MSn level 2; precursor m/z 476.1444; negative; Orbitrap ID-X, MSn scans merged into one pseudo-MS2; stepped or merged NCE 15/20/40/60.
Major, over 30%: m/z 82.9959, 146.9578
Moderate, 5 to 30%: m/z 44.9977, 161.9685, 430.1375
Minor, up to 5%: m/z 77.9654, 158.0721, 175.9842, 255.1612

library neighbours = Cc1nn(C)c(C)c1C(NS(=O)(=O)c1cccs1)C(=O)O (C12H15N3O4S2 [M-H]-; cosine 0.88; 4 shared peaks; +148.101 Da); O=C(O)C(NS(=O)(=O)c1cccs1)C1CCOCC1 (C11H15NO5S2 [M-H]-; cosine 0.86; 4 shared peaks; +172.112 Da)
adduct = [M+HCOO]-
neutral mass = 431.1450
candidate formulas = C24H24ClF2NO2 (-0.4 ppm), C21H31Cl2NO2S (+2.2 ppm), C20H25N5O2S2 (+2.9 ppm), C19H27ClFN3O3S (+3.8 ppm); 91 CHNOPSFCl formulas within 5 ppm
formula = C20H25N5O2S2
fragments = 430.1375 C20H24N5O2S2-, 146.9578 C4H3O2S2-, 82.9959 C4H3S-
smiles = O=S(=O)(c1cccs1)N1CCCC2(C1)Nc1cccnc1N=C2NC1CCCC1
name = (Chimeric precursor selection)
